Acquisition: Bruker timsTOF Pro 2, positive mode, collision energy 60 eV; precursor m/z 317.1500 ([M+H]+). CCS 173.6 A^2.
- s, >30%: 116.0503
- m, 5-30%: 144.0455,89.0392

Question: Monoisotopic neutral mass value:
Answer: 316.1423
Question: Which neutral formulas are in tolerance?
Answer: C17H20N2O4 (+1.3 ppm), C9H24N4O6S (+3.4 ppm), C8H19F3N8S (+6.9 ppm); 46 CHNOPSFCl formulas within 10 ppm
Question: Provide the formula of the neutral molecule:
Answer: C17H20N2O4
Question: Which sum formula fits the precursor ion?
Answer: C17H21N2O4+
Question: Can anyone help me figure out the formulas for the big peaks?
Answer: 144.0455 C9H6NO+; 116.0503 C8H6N+
Question: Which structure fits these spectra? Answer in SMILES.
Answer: O=C(O)CCN(C(=O)c1ccc2[nH]ccc2c1)C1CCOCC1
